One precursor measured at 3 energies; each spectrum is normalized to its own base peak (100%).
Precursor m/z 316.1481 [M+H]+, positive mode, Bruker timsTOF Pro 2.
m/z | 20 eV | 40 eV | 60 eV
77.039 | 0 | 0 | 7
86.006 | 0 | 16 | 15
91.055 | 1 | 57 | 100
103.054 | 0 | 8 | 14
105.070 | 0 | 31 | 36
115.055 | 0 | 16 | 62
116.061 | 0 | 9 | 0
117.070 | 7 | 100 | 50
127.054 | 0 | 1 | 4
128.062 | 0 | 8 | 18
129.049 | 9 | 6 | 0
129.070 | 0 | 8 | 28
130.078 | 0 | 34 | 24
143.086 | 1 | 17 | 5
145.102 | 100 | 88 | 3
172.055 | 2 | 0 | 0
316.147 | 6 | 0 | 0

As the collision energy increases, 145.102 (C11H13+) gives way to 91.055 (C7H7+) as the dominant ion.
Top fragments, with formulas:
145.102 C11H13+; 143.086 C11H11+; 130.078 C10H10+; 129.070 C10H9+; 128.062 C10H8+; 117.070 C9H9+; 115.055 C9H7+; 105.070 C8H9+
What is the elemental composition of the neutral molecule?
C17H21N3OS
SMILES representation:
CC1CC1C(NC(=O)N(C)Cc1nccs1)c1ccccc1
